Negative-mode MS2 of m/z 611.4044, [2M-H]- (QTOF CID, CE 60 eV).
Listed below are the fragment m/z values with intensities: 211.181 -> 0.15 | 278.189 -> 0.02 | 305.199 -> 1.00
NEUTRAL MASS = 306.2056
FORMULA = C16H26N4O2
FRAGMENTS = 305.199 C16H25N4O2-; 211.181 C12H23N2O-
RDBE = 6
SMILES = CC(C(=O)NC1CCN(C(=O)c2cn[nH]c2)CC1)C(C)(C)C
